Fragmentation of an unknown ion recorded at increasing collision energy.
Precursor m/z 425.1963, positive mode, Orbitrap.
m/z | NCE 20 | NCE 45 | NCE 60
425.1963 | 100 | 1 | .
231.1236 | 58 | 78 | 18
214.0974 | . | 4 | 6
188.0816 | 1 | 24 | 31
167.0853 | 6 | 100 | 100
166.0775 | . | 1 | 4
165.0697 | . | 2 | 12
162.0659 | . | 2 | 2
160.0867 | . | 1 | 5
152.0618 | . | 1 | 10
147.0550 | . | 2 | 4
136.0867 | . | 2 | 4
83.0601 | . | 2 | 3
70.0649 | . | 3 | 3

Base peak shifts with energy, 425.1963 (C26H25N4O2+) first, then 167.0853 (C13H11+) at the top of the ramp.
{"adduct": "[M+H]+", "fragments": "231.1236 C12H15N4O+; 188.0816 C10H10N3O+; 167.0853 C13H11+; 165.0697 C13H9+", "formula": "C26H24N4O2", "smiles": "O=C(C(c1ccccc1)c1ccccc1)N1CCN(c2ccc(-c3ccco3)nn2)CC1"}
